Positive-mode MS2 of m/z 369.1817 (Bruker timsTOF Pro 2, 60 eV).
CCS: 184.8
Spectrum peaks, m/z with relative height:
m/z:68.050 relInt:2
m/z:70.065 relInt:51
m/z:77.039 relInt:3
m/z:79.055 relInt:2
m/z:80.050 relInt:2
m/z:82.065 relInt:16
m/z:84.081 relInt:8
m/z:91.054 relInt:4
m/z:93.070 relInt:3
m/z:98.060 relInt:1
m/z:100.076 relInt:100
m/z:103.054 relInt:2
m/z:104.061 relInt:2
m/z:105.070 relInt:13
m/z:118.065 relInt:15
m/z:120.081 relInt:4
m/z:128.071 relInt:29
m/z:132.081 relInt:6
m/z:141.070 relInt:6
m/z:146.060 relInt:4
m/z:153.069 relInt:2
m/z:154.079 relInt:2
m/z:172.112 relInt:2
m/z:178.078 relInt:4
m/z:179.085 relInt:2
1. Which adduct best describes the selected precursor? [M+H]+
2. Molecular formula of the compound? C21H24N2O4
3. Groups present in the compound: carboxylic acid; amide; tertiary amine; benzene ring; pyrrolidine
4. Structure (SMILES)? c1cccc(CNC(=O)CN2CCCC2C(=O)O)c1COc1ccccc1
